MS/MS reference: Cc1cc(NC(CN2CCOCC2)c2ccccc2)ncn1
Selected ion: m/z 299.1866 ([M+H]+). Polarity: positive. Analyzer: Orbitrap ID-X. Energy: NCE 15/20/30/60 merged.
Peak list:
strong (>30%): 105.070 [C8H9+] 190.123 [C12H16NO+] 299.187 [C17H23N4O+]
medium (5-30%): 91.054 [C7H7+] 103.054 [C8H7+] 117.070 [C9H9+] 118.065 [C8H8N+] 129.070 [C10H9+] 130.065 [C9H8N+] 144.081 [C10H10N+] 212.118 [C13H14N3+]
weak (<5%): 79.054 [C6H7+] 110.071 [C5H8N3+] 115.054 [C9H7+] 128.062 [C10H8+] 146.096 [C10H12N+]
